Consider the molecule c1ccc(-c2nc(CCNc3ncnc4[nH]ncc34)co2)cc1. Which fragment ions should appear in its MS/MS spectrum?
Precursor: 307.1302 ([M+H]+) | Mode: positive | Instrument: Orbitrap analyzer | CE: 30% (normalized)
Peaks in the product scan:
peak 69.0334 I=9, peak 104.0495 I=6, peak 105.0335 I=7, peak 117.0699 I=4, peak 136.0618 I=18 C5H6N5+, peak 144.0808 I=7 C10H10N+, peak 148.0618 I=43 C6H6N5+, peak 160.0757 I=10 C10H10NO+, peak 172.0758 I=100 C11H10NO+, peak 307.1302 I=35 C16H15N6O+
